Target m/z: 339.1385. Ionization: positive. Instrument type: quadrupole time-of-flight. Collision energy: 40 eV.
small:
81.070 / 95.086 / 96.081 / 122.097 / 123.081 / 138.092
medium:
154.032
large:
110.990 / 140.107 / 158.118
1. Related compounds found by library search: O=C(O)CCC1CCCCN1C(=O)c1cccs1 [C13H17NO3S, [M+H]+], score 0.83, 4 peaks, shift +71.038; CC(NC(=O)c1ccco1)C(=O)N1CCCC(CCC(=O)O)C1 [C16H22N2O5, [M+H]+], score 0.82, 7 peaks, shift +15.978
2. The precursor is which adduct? [M+H]+
3. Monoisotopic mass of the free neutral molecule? 338.1300
4. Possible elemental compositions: C9H19F5N6S (0.0 ppm), C10H21F3N2O7 (+3.4 ppm), C16H22N2O4S (+3.5 ppm), C17H23FN2S2 (+7.6 ppm), C12H24FN4O2PS (-8.7 ppm); 65 CHNOPSFCl formulas within 10 ppm
5. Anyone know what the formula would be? C16H22N2O4S
6. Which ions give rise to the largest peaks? 158.118 C8H16NO2+, 154.032 C7H8NOS+, 140.107 C8H14NO+, 122.097 C8H12N+, 110.990 C5H3OS+
7. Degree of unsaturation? 7
8. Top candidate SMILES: CC(NC(=O)c1cccs1)C(=O)N1CCCCC1CCC(=O)O
